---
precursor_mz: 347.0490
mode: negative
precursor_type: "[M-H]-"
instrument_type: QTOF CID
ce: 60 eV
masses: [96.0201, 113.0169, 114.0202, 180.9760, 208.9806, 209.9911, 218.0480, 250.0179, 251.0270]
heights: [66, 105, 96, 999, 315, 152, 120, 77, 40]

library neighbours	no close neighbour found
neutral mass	348.0560
formula	C14H13ClN6OS
fragments	209.9911 C8H5ClN3S-, 113.0169 C6H6Cl-, 96.0201 C3H2N3O-
rdbe	11
smiles	C=CCn1c(SCc2nc(=O)[nH][nH]2)nnc1-c1cccc(Cl)c1
